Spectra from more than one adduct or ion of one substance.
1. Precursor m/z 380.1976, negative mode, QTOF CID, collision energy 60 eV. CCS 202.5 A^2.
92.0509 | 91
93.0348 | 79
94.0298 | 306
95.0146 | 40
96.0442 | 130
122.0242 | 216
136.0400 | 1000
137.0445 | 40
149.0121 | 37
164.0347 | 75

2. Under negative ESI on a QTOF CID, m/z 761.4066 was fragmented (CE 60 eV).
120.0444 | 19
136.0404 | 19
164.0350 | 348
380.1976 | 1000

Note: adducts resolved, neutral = 381.2049 from 380.1976 as [M-H]-; 381.2069 from 761.4066 as [2M-H]-.
- Formula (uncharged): C22H27N3O3
- Main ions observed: from the [M-H]- precursor, 136.0400 C7H6NO2-; 122.0242 C6H4NO2-; 96.0442 C5H6NO-; 94.0298 C5H4NO-; 92.0509 C6H6N-
- Candidate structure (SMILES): Cc1cc(O)cc(=O)n1CC(=O)N1CCC2(CCN(Cc3ccccc3)C2)C1
